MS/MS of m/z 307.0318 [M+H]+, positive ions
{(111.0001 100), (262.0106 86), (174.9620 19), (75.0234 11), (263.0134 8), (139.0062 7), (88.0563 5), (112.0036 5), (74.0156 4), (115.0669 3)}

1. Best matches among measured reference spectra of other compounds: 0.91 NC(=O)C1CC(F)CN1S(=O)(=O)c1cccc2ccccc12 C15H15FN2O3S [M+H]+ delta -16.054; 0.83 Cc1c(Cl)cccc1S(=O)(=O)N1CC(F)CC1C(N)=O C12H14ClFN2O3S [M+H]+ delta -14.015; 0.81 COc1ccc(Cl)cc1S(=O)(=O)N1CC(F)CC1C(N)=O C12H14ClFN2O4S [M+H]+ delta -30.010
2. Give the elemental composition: C11H12ClFN2O3S
3. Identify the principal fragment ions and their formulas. 262.0106 C10H10ClFNO2S+, 174.9620 C6H4ClO2S+, 111.0001 C6H4Cl+, 88.0563 C4H7FN+, 75.0234 C6H3+
4. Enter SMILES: NC(=O)C1CC(F)CN1S(=O)(=O)c1cccc(Cl)c1
5. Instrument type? Bruker timsTOF Pro 2
6. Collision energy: stepped 20/40/60 eV
7. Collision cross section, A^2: 162.1
